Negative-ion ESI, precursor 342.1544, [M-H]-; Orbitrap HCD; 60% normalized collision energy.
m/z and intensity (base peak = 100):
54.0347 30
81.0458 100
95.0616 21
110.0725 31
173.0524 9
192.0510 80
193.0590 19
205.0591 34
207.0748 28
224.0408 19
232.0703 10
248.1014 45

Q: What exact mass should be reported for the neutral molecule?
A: 343.1609
Q: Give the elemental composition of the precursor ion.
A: C18H18F2N5-
Q: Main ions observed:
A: 248.1014 C13H12F2N3-; 205.0591 C11H7F2N2-; 192.0510 C10H6F2N2-; 110.0725 C5H8N3-; 81.0458 C4H5N2-
Q: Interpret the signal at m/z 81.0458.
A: C4H5N2-
Q: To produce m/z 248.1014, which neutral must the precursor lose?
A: C5H6N2
Q: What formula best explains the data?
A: C18H19F2N5
Q: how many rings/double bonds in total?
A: 11
Q: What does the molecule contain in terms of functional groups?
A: secondary amine, benzene ring, imidazole, pyrazole, aryl fluoride
Q: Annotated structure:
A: Cc1cn[nH]c1CNC1CCc2nc(-c3ccc(F)cc3F)cn2C1
